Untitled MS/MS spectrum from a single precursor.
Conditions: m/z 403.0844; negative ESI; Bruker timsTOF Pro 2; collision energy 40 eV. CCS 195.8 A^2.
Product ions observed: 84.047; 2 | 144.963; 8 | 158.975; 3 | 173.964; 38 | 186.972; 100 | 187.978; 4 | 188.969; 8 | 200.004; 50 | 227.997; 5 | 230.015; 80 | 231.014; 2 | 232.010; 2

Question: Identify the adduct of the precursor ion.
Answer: [M+HCOO]-
Question: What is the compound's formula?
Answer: C16H20Cl2N2O3
Question: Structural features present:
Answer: urea, benzene ring, morpholine, aryl chloride
Question: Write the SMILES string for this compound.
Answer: O=C(NC1CCOCC1)N1CCOC(c2ccc(Cl)c(Cl)c2)C1
